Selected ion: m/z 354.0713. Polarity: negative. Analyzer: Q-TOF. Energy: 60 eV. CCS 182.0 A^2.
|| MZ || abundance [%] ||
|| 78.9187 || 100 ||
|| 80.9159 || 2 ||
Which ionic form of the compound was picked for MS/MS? [M-H]-
Provide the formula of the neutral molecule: C16H22BrNO3
Fragment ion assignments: 78.9187 Br-
Diagnostic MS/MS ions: 78.9187 = bromide
Compound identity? 3-bromo-N-(2-cyclohexyl-2-hydroxyethyl)-4-methoxybenzamide
Resolved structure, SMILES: COc1ccc(C(=O)NCC(O)C2CCCCC2)cc1Br
